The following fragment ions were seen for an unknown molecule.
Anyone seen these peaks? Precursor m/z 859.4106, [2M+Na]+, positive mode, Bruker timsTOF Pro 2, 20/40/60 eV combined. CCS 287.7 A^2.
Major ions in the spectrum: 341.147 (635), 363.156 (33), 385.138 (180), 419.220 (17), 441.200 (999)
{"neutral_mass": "418.2104", "precursor_ion": "C44H60N4NaO12+", "fragments": "441.200 C22H30N2NaO6+, 385.138 C18H22N2NaO6+, 341.147 C17H22N2NaO4+", "formula": "C22H30N2O6", "smiles": "CC(C)(C)OC(=O)N1CC(OCC(=O)N2CCCC2c2cccc3c2OCCO3)C1"}
